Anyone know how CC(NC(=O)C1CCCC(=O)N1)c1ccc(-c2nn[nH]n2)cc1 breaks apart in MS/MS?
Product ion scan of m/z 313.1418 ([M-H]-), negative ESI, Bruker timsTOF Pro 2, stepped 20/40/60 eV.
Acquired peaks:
strong (>30%): 141.0668 [C6H9N2O2-] 313.1425 [C15H17N6O2-]
medium (5-30%): 123.0561 [C6H7N2O-] 143.0613 285.1367 [C15H17N4O2-]
weak (<5%): 96.0458 [C5H6NO-] 115.0549
